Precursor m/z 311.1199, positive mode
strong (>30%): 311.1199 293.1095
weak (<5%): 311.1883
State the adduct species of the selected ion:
[M+H]+
Candidate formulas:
C15H16F2N2O3 (-0.9 ppm), C10H22N4O3S2 (-2.3 ppm), C18H15FN2O2 (+2.8 ppm), C10H14N8O4 (-3.8 ppm); 27 CHNOPSFCl formulas within 5 ppm
MolecularFormula:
C15H16F2N2O3
Peak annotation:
293.1095 C15H15F2N2O2+
How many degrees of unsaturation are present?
8
In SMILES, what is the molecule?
CCCNc1c(F)cc2c(=O)c(C(=O)O)cn(CC)c2c1F
Which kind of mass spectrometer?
Orbitrap ID-X
CE:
20% (normalized)
